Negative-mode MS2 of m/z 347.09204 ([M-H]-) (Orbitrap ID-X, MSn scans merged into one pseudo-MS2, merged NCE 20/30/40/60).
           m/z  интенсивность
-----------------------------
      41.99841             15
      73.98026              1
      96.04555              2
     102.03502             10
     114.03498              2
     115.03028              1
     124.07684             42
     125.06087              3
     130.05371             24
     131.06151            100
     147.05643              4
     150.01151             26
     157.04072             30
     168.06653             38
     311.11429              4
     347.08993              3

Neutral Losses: ClH (hydrogen chloride) to 311.11429
Formula: C16H17ClN4O3
Smiles: O=C(NC1CCC(C(=O)O)CC1)c1cnnn1-c1ccccc1Cl
